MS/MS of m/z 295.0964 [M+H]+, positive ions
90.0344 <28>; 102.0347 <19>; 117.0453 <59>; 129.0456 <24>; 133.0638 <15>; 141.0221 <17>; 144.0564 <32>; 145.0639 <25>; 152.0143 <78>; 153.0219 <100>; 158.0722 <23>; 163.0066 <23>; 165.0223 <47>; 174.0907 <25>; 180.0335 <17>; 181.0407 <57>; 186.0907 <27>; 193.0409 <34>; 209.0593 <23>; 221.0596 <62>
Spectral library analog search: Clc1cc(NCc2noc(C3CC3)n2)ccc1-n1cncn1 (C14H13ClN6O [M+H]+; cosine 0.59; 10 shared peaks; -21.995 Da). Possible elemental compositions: C13H15ClN4O2 (+2.6 ppm), C6H17F3N6S2 (-5.8 ppm), C12H16F2O6 (-8.1 ppm); 47 CHNOPSFCl formulas within 10 ppm. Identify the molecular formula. C13H15ClN4O2. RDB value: 8. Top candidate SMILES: CCOCC(=O)Nc1ccc(-c2n[nH]c(C)n2)c(Cl)c1. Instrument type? Bruker timsTOF Pro 2. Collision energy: 60 eV. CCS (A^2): 173.2.
